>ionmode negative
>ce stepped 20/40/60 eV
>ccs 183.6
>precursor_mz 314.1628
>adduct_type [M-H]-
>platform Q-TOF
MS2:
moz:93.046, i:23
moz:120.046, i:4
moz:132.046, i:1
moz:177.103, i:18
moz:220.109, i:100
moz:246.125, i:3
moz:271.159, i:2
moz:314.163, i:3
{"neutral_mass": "315.1695", "precursor_ion": "C16H20N5O2-", "fragments": "246.125 C13H16N3O2-; 220.109 C11H14N3O2-; 177.103 C10H13N2O-; 120.046 C7H6NO-; 93.046 C5H5N2-", "formula": "C16H21N5O2", "rdbe": "9", "groups": "phenol; aniline nitrogen; urea; benzene ring; piperazine; pyrazole", "smiles": "CC(NC(=O)N1CCN(c2cccc(O)c2)CC1)c1cn[nH]c1"}
